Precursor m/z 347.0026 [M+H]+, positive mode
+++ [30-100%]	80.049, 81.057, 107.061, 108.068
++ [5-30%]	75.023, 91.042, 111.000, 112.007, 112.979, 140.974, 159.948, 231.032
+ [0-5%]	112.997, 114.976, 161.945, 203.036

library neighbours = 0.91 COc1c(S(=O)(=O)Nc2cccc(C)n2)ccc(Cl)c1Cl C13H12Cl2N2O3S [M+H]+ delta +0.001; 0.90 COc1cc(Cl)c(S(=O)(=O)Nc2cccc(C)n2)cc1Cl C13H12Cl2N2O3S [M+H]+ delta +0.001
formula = C13H12Cl2N2O3S
fragments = 108.068 C6H8N2+, 107.061 C6H7N2+, 80.049 C5H6N+
rdbe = 8
groups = methoxy; sulfonamide; benzene ring; pyridine; aryl chloride
smiles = COc1c(S(=O)(=O)Nc2ncccc2C)ccc(Cl)c1Cl
instrument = Bruker timsTOF Pro 2
collision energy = 60 eV
ccs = 170.1
